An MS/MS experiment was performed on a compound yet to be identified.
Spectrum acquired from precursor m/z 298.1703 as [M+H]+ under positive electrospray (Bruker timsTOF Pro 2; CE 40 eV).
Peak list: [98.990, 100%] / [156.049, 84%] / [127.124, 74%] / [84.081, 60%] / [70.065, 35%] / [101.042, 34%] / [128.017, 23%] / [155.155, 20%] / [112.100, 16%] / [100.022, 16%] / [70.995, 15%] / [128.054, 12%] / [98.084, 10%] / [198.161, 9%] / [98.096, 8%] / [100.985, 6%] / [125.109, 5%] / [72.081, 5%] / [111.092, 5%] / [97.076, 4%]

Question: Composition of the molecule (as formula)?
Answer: C13H23N5OS
Question: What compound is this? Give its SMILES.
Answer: CCN1CCN(CCCNC(=O)c2snnc2C)CC1
